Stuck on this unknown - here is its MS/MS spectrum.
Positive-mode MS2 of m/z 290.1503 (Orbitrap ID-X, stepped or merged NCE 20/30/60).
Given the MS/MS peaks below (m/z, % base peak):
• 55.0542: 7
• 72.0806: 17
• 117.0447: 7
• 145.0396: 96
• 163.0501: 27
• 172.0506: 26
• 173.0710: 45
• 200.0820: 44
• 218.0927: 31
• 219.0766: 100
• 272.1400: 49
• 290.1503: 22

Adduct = [M+H]+
Neutral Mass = 289.1426
Formula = C15H19N3O3
Rdbe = 8
Groups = amide, alcohol, benzene ring
Smiles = CCn1nc(C(=O)NC(C)(C)CO)c(=O)c2ccccc21
Name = 1-ethyl-N-(1-hydroxy-2-methylpropan-2-yl)-4-oxo-1,4-dihydrocinnoline-3-carboxamide
